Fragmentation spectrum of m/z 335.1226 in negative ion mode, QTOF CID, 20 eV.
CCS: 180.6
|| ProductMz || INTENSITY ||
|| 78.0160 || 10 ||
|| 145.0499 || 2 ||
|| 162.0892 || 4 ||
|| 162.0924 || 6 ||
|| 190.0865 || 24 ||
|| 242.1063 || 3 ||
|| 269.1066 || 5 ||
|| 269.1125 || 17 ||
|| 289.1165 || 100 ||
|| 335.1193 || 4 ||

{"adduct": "[M+HCOO]-", "formula": "C13H17F3N2O2", "smiles": "CCOCc1ccc(CNC(=O)NCC(F)(F)F)cc1"}
